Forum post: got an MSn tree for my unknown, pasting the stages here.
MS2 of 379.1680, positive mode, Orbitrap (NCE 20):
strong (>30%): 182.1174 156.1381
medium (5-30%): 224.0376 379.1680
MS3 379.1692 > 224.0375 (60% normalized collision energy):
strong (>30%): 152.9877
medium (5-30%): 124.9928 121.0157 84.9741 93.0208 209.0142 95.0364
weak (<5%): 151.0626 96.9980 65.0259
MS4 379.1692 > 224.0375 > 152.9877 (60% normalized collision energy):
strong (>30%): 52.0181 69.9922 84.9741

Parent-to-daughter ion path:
C19H27N2O4S+ -(C9H17NO)-> C10H10NO3S+
Adduct: [M+H]+
Formula: C19H26N2O4S
Smiles: CSc1cc2c(cc1NC(=O)N1CCC(C3CCOCC3)C1)OCCO2
